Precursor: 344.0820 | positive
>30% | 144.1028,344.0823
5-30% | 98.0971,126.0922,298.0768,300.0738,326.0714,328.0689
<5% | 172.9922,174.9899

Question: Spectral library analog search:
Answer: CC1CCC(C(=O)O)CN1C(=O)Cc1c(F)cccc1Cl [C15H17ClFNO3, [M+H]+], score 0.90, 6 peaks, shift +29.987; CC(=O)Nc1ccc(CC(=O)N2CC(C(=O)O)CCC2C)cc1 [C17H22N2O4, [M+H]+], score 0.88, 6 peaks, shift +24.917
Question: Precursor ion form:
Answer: [M+H]+
Question: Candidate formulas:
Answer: C16H19Cl2NO3 (+1.5 ppm), C15H13N5O3S (+2.4 ppm), C13H12F3N5OS (+9.5 ppm); 93 CHNOPSFCl formulas within 10 ppm
Question: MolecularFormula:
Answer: C16H19Cl2NO3
Question: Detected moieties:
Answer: carboxylic acid; amide; benzene ring; piperidine; aryl chloride
Question: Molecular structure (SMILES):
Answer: CC1CCC(C(=O)O)CN1C(=O)CCc1ccc(Cl)c(Cl)c1
Question: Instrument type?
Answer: Bruker timsTOF Pro 2
Question: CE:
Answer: 20 eV
Question: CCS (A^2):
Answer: 176.3
